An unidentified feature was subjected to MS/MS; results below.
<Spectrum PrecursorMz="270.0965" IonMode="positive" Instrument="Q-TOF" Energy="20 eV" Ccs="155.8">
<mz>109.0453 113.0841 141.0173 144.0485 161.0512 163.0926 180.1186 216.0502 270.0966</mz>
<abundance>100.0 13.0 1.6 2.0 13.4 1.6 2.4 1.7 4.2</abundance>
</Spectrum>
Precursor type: [M+H]+
What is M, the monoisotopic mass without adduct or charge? 269.0886
Looking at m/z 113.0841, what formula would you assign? C6H11NO+
Any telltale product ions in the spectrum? 109.0453 = fluorobenzyl
So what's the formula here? C13H16FNO2S
RDBE: 6
Functional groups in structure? amide, benzene ring, aryl fluoride
SMILES: O=C(CS(=O)Cc1ccccc1F)NCC1CC1
Compound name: N-(cyclopropylmethyl)-2-[(2-fluorophenyl)methanesulfinyl]acetamide
